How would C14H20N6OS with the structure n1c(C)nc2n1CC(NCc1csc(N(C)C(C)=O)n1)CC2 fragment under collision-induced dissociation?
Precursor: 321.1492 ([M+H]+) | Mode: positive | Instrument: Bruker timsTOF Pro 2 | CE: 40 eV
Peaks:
83.0609  9%; 86.0058  2% C3H4NS+; 100.0219  9% C4H6NS+; 127.0330  100% C5H7N2S+; 128.0169  42%
129.0255  8%; 130.0127  2%; 136.0875  3% C7H10N3+; 169.0435  26% C7H9N2OS+
CCS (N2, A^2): 165.7
